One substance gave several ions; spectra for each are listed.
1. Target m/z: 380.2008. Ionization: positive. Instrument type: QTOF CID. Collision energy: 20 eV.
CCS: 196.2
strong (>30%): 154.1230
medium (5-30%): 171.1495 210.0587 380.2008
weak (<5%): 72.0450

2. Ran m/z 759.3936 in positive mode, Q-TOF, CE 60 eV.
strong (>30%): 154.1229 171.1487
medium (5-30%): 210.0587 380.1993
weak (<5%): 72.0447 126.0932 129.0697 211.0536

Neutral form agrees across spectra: 379.1935 from 380.2008 as [M+H]+, 379.1932 from 759.3936 as [2M+H]+.
Q: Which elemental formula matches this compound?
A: C19H29N3O3S
Q: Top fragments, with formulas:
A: from the [2M+H]+ precursor, 380.1993 C19H30N3O3S+; 210.0587 C10H12NO2S+; 171.1487 C9H19N2O+; 154.1229 C9H16NO+
Q: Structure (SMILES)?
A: CN(C)C(=O)C1CCCC(NC2CCCc3ccc(S(N)(=O)=O)cc32)C1
